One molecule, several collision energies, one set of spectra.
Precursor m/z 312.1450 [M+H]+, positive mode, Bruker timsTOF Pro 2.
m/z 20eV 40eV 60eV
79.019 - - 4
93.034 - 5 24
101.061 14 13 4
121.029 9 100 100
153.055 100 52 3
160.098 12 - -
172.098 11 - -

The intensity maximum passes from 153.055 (C8H9O3+) at low energy to 121.029 (C7H5O2+) at high energy.
Q: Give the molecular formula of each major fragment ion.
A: 172.098 C8H14NO3+, 160.098 C7H14NO3+, 153.055 C8H9O3+, 121.029 C7H5O2+, 101.061 C5H9O2+, 93.034 C6H5O+
Q: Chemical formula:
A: C15H21NO6
Q: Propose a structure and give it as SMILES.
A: C1CCOC1(CO)C(=O)N(C)Cc1cc(C(=O)OC)c(C)o1
